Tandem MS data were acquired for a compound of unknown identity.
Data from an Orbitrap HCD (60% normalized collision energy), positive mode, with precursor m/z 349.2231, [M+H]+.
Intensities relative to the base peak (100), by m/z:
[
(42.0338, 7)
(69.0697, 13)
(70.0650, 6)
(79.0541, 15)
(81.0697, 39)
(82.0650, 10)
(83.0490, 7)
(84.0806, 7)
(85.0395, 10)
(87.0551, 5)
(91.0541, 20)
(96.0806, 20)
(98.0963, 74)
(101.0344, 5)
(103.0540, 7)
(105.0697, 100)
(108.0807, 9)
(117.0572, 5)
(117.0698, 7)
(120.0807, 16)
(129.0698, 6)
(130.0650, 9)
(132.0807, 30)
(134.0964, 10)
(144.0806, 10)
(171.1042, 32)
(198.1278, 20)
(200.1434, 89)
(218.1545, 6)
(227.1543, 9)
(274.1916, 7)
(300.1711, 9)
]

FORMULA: C18H28N4O3
SMILES: CNC(=O)NCC(=O)NCC1CCN(CC(O)c2ccccc2)CC1
